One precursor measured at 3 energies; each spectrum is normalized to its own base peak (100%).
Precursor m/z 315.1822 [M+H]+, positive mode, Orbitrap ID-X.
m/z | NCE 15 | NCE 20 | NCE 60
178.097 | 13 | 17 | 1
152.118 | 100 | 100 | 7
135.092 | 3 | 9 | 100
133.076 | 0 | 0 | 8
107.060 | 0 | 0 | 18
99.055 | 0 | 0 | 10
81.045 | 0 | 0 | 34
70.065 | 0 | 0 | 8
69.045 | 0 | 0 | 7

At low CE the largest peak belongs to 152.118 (C8H14N3+); by high CE, 135.092 (C8H11N2+) is largest.
1. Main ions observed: 178.097 C9H12N3O+; 152.118 C8H14N3+; 135.092 C8H11N2+; 107.060 C6H7N2+; 81.045 C4H5N2+
2. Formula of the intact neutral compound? C17H22N4O2
3. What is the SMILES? COCc1cccc(NC(=O)N2CCCCC2c2ccn[nH]2)c1
